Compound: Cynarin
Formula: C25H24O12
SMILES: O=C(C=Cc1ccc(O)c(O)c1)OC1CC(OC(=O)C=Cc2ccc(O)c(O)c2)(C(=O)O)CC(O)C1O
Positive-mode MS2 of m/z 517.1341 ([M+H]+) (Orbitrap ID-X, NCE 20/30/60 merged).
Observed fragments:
163.039 <999> <C9H7O3+>
135.044 <260> <C8H7O2+>
145.028 <165> <C9H5O2+>
117.033 <97> <C8H5O+>
89.038 <67> <C7H5+>
217.070 <35> <C9H13O6+>
